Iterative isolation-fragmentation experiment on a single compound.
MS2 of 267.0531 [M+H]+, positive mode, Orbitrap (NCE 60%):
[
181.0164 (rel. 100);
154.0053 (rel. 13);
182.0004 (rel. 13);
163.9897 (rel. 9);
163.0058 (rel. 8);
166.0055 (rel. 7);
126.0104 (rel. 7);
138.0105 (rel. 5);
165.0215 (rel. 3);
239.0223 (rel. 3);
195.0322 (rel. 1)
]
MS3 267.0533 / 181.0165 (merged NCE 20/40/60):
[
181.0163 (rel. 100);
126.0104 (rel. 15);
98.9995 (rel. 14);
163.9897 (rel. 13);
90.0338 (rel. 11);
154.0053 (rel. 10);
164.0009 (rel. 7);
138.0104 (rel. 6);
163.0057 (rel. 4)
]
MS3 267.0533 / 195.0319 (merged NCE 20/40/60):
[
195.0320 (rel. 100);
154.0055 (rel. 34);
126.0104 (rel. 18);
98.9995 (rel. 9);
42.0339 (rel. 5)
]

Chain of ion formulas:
C12H12ClN2O3+, minus C4H6O2 gives C8H6ClN2O+
C12H12ClN2O3+, minus C3H4O2 gives C9H8ClN2O+
{"formula": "C12H11ClN2O3", "smiles": "CCOC(=O)Cn1cnc2cc(Cl)ccc2c1=O"}
